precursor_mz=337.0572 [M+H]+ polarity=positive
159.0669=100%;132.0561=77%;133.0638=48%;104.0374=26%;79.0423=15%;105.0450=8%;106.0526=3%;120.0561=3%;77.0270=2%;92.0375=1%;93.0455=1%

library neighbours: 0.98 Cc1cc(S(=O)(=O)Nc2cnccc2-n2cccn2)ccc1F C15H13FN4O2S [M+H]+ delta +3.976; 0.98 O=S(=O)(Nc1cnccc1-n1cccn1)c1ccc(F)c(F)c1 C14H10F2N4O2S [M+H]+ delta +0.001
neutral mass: 336.0493
candidate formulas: C14H10F2N4O2S (+2.0 ppm), C19H7F3N2O (-3.3 ppm), C10H19Cl2FN2O3S (+6.5 ppm), C11H14FN2O7P (-7.0 ppm), C16H9ClN6O (-8.1 ppm); 114 CHNOPSFCl formulas within 10 ppm
formula: C14H10F2N4O2S
precursor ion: C14H11F2N4O2S+
smiles: c1(S(=O)(=O)Nc2cnccc2-n2cccn2)cccc(F)c1F
name: 2,3-difluoro-N-[4-(1H-pyrazol-1-yl)pyridin-3-yl]benzene-1-sulfonamide
instrument: Bruker timsTOF Pro 2
collision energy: 60 eV
ccs: 167.5
